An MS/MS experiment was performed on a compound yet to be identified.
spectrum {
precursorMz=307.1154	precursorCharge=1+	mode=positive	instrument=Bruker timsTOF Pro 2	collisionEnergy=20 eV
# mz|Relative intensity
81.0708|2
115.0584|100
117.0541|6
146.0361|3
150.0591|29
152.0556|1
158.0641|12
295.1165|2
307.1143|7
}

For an [M+H]+ ion, the uncharged species has mass 307.1154 - 1.0073 = 306.1081 Da.
Formula: C12H22N2O3S2, +3.1 ppm, RDBE 3 (one of 47 candidates at 10 ppm).
Breaking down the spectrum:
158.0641 C7H12NOS+, loss of C5H11NO2S
150.0591 C5H12NO2S+, loss of C7H11NOS
115.0584 C6H11S+, loss of C6H12N2O3S
The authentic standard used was 1-(1,1-dioxo-1lambda6-thian-3-yl)-3-[(2-methylthiolan-2-yl)methyl]urea, C12H22N2O3S2, SMILES C1CCC(NC(=O)NCC2(C)CCCS2)CS1(=O)=O.
